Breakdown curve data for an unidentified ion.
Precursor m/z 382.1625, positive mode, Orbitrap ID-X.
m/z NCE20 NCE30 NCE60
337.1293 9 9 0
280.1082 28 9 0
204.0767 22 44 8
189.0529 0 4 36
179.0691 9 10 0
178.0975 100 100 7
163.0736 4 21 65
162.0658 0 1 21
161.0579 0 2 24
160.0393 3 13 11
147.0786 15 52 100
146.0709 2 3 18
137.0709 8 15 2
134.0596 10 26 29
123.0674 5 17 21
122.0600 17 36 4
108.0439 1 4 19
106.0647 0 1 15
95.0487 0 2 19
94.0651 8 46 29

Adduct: [M+H]+
Formula: C18H19N7O3
Smiles: COc1ccc(NC(=O)NCc2cccc(C(N)=O)c2)cc1-n1nnnc1C
